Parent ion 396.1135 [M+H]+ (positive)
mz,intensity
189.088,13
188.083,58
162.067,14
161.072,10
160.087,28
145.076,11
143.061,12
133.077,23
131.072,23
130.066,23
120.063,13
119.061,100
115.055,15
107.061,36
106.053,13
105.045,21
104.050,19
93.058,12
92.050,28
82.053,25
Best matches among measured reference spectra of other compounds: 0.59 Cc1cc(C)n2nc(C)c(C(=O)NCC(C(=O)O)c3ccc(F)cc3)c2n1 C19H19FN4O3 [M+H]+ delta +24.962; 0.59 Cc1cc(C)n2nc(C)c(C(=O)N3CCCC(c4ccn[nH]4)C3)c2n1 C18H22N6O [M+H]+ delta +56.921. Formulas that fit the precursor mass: C19H17N5O3S (+2.6 ppm), C10H21Cl2F2N7O3 (+2.8 ppm), C13H25ClF3N3OS2 (-4.4 ppm), C13H22ClN5O5S (+8.1 ppm); 164 CHNOPSFCl formulas within 10 ppm. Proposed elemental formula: C19H17N5O3S. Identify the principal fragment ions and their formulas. 188.083 C10H10N3O+, 160.087 C9H10N3+, 145.076 C9H9N2+, 143.061 C9H7N2+, 133.077 C8H9N2+, 93.058 C6H7N+, 92.050 C6H6N+, 82.053 C4H6N2+. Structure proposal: Cc1cc(Oc2ccc(NS(=O)(=O)c3cnn(-c4ccccc4)c3)cc2)n[nH]1. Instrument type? Bruker timsTOF Pro 2. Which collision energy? 60 eV. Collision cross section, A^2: 184.0.
